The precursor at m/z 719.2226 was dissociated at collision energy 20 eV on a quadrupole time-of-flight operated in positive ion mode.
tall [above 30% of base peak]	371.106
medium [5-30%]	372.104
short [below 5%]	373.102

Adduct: [2M+Na]+
Formula: C19H18F2O4
